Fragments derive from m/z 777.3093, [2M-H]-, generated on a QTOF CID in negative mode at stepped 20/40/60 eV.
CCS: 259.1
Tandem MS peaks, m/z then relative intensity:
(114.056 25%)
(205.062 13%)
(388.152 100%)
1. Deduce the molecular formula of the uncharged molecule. C19H23N3O6
2. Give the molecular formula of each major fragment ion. 388.152 C19H22N3O6-; 205.062 C10H9N2O3-; 114.056 C5H8NO2-
3. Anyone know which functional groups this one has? carboxylic acid; amide; methoxy; benzene ring; pyrrolidine; pyrimidine
4. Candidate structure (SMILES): O(C)c1cc2c(=O)n(CCCC(=O)N3CCCC3C(=O)O)cnc2cc1OC
